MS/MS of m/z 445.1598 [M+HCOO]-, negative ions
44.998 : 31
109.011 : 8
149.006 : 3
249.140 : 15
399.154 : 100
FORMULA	C22H25FN2O2S
PRECURSOR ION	C23H26FN2O4S-
FRAGMENTS	399.154 C22H24FN2O2S-
SMILES	C1CCC(C)(C(=O)NCc2cccc(F)c2)CN1C(=O)CSc1ccccc1
NAME	N-[(3-FLUOROPHENYL)METHYL]-3-METHYL-1-[2-(PHENYLSULFANYL)ACETYL]PIPERIDINE-3-CARBOXAMIDE
INSTRUMENT	Orbitrap ID-X
COLLISION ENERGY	NCE 15
